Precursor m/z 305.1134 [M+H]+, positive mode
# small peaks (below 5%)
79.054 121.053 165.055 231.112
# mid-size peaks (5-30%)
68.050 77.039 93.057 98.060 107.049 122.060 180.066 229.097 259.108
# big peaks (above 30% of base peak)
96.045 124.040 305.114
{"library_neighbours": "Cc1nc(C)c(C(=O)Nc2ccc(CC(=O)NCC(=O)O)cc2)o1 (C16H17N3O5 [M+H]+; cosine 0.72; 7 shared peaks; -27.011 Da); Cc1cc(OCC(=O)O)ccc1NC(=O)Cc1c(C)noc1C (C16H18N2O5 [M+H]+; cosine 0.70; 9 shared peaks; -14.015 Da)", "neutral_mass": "304.1059", "candidate_formulas": "C15H16N2O5 (+0.7 ppm), C9H22Cl2N4O3 (-2.5 ppm), C7H21ClN6O3S (-7.6 ppm), C14H17N4O2P (-9.2 ppm); 50 CHNOPSFCl formulas within 10 ppm", "formula": "C15H16N2O5", "fragments": "259.108 C14H15N2O3+; 124.040 C6H6NO2+; 96.045 C5H6NO+", "diagnostic_ions": "77.039 = phenyl", "groups": "carboxylic acid, amide, benzene ring", "smiles": "Cc1nc(C)c(C(=O)Nc2ccc(OCC(=O)O)cc2C)o1", "instrument": "Bruker timsTOF Pro 2", "collision_energy": "stepped 20/40/60 eV", "ccs": "175.2"}
